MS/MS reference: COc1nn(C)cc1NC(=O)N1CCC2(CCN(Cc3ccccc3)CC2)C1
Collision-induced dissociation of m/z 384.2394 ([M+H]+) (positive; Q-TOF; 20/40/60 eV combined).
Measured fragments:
tall, over 30%: m/z 91.054 [C7H7+]	384.240 [C21H30N5O2+]
medium, 5 to 30%: m/z 141.139 [C8H17N2+]	167.118 [C9H15N2O+]	231.186 [C15H23N2+]	257.165 [C16H21N2O+]
short, up to 5%: m/z 124.113 [C8H14N+]	244.108 [C13H14N3O2+]
